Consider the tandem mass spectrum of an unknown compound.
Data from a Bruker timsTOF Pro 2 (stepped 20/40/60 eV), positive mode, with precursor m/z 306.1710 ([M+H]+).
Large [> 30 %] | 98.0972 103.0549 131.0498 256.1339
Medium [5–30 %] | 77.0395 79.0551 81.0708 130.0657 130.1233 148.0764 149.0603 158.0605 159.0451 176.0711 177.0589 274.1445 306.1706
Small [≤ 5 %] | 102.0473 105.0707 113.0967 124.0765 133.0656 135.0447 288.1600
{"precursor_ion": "C17H24NO4+", "diagnostic_ions": "77.0395 = phenyl", "formula": "C17H23NO4", "rdbe": "7", "smiles": "COC1CCCCC1NC(=O)CCc1ccccc1C(=O)O"}
